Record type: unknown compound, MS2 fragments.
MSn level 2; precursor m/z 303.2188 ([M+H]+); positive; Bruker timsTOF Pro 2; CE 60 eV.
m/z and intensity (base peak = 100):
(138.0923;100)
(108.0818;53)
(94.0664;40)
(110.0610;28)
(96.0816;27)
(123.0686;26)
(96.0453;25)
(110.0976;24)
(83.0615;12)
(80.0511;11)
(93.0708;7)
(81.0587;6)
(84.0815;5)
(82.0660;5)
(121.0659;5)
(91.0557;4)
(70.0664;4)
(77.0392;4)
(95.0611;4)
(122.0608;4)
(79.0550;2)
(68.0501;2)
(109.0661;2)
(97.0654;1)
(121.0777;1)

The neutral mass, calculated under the [M+H]+ assumption, is 303.2188 - 1.0073 = 302.2115 Da.
At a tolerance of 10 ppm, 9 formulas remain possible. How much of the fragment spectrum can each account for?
C14H27FN4O2 -0.9 ppm, 100%
C15H31N2O2P -2.6 ppm, 96%
C17H26N4O +2.9 ppm, 100%
Rather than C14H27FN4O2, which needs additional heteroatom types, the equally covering C17H26N4O is selected (+2.9 ppm, RDBE 7).
Fragment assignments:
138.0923 C8H12NO+, loss of C9H15N3
110.0976 C7H12N+, loss of C10H15N3O
110.0610 C6H8NO+, loss of C11H19N3
108.0818 C7H10N+, loss of C10H17N3O
96.0816 C6H10N+, loss of C11H17N3O
96.0453 C5H6NO+, loss of C12H21N3
94.0664 C6H8N+, loss of C11H19N3O
83.0615 C4H7N2+, loss of C13H20N2O
80.0511 C5H6N+, loss of C12H21N3O
Candidate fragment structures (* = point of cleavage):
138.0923 *Cc1oc(C(C)C)nc1C
96.0816 *CN1CCCCC1*
96.0453 *Cc1oc(*)nc1C
94.0664 *CN1CCCCC1*
Assigned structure C(c1oc(C(C)C)nc1C)N1CCCCC1c1ccnn1C; molecular formula C17H26N4O.
